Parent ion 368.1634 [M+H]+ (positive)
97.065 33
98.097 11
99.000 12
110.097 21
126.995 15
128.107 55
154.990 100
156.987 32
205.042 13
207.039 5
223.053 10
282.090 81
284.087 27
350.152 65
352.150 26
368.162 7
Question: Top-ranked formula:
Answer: C19H26ClNO4
Question: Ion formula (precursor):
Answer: C19H27ClNO4+
Question: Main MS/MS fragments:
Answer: 350.152 C19H25ClNO3+, 282.090 C14H17ClNO3+, 154.990 C7H4ClO2+, 128.107 C7H14NO+, 97.065 C6H9O+
Question: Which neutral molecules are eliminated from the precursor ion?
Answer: H2O (water) to 350.152
Question: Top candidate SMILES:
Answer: CN(CC1(O)CCOCC1)C(=O)c1cc(Cl)ccc1OC1CCCC1
Question: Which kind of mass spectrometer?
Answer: Bruker timsTOF Pro 2
Question: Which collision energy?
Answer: stepped 20/40/60 eV
Question: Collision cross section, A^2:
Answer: 187.6
